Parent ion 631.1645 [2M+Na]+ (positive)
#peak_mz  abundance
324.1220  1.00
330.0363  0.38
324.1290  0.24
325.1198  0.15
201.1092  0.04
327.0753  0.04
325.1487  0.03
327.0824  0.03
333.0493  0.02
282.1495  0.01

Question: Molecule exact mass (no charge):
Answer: 304.0882
Question: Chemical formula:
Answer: C15H16N2O3S
Question: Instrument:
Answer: Bruker timsTOF Pro 2
Question: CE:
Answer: 20 eV
Question: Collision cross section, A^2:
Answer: 244.0
